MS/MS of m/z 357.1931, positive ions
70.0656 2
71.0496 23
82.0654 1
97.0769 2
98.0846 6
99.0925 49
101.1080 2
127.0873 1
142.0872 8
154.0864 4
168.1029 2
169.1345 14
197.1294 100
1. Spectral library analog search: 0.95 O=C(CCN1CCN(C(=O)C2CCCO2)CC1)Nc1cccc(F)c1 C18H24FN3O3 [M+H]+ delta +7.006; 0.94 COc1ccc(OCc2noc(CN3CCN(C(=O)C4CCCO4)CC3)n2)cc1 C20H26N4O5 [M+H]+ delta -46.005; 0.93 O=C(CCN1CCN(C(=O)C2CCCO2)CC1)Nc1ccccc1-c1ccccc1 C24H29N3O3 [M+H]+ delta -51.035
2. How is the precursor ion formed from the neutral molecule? [M+H]+
3. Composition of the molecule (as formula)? C19H24N4O3
4. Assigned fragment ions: 197.1294 C10H17N2O2+; 99.0925 C5H11N2+; 71.0496 C4H7O+
5. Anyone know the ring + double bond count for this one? 10
6. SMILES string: N#Cc1ccc(NC(=O)CCN2CCN(C(=O)C3CCCO3)CC2)cc1
7. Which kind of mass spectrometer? Bruker timsTOF Pro 2
8. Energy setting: 40 eV
9. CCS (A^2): 199.8
